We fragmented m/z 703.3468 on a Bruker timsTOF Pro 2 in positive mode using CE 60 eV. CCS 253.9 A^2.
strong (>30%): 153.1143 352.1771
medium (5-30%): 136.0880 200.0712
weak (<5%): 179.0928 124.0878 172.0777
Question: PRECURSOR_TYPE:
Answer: [2M+H]+
Question: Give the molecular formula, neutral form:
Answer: C19H21N5O2
Question: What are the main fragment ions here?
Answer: 352.1771 C19H22N5O2+, 153.1143 C7H13N4+, 136.0880 C7H10N3+
Question: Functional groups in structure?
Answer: amide, benzene ring
Question: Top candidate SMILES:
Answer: Cc1oc(-c2ccccc2)nc1CC(=O)NCc1nnc2n1CCCC2
